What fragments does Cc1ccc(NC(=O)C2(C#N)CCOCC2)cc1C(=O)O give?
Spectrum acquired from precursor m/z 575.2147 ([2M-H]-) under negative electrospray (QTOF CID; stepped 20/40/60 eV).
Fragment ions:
strong (>30%): 287.105 [C15H15N2O4-] 176.035 [C9H6NO3-]
medium (5-30%): 132.045 [C8H6NO-] 243.114 [C14H15N2O2-]
weak (<5%): 110.061 [C6H8NO-]
CCS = 238.0
